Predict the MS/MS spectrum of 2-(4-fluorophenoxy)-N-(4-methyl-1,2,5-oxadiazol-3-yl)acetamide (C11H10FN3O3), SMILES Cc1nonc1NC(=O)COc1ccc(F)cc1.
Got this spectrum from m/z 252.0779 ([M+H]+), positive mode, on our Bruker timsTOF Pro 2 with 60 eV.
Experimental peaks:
<pre>
74.0148: 14
75.0231: 44 "C6H3+"
77.0385: 11 "C6H5+"
95.0293: 100 "C6H4F+"
97.0444: 4 "C6H6F+"
</pre>
